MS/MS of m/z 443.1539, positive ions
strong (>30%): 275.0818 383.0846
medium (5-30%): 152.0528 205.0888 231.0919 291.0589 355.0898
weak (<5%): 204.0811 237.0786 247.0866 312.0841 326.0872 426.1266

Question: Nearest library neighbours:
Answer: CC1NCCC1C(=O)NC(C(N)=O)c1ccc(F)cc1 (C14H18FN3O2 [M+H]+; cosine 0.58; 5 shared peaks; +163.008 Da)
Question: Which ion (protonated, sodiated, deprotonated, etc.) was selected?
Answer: [M+H]+
Question: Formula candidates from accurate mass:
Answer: C25H22N4O2S (+0.6 ppm), C20H25F3N4S2 (-1.5 ppm), C22H26ClF3N2S (+2.0 ppm); 126 CHNOPSFCl formulas within 5 ppm
Question: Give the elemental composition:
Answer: C25H22N4O2S
Question: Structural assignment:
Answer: O=C(Nc1sc2c(c1C(N)=O)CCN(C)C2)c1cc(-c2ccccc2)nc2ccccc12
Question: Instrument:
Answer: Orbitrap ID-X
Question: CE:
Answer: 60% (normalized)
